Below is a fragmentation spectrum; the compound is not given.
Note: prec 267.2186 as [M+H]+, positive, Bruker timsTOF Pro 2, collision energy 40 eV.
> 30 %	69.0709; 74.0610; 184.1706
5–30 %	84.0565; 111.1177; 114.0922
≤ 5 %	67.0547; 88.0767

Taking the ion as [M+H]+, the neutral mass is 267.2186 - 1.0073 = 266.2113 Da.
A 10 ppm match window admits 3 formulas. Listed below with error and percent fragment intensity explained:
C11H27FN4O2 -1.8 ppm, 37%
C14H26N4O +2.5 ppm, 100%
C7H23FN10 +8.3 ppm, 21%
Note: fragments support C14H26N4O best. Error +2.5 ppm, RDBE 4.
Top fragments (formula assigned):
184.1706 C11H22NO+, loss of C3H5N3
111.1177 C8H15+, loss of C6H12N4O
84.0565 C3H6N3+, loss of C11H21NO
74.0610 C3H8NO+, loss of C11H19N3
69.0709 C5H9+, loss of C9H18N4O
Structural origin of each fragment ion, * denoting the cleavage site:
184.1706 *CN(CCO)C1CCC(CC)CC1
111.1177 *C1CCC(CC)CC1
84.0565 *c1ncnn1C
74.0610 *CN(*)CCO
Annotation: CCC1CCC(N(CCO)Cc2ncnn2C)CC1, C14H26N4O
This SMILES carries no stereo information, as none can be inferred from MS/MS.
